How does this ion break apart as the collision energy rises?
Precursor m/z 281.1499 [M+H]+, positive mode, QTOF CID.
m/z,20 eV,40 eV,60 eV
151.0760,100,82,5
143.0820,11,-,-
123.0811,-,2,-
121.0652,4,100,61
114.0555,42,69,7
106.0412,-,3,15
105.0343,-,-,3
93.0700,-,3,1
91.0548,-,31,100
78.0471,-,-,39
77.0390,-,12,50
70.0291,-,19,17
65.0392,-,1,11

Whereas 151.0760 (C9H11O2+) is the most intense fragment under gentle conditions, 91.0548 (C7H7+) prevails under harsh ones.
Empirical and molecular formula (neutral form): C14H20N2O4. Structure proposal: COc1ccc(CNC(=O)N2CCOCC2)c(OC)c1.
